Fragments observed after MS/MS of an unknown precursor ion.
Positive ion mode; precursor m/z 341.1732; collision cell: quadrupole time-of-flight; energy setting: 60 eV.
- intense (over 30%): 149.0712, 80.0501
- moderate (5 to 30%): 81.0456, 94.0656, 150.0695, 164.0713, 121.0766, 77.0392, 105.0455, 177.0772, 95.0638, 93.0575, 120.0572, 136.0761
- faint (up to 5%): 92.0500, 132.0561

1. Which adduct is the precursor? [M+H]+
2. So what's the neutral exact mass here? 340.1648
3. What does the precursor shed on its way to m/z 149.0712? C9H12N4O
4. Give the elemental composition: C17H20N6O2
5. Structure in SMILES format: CCn1c(C)cc2[nH]nc(NC(=O)c3cc(C4CC4)nn3C)c2c1=O
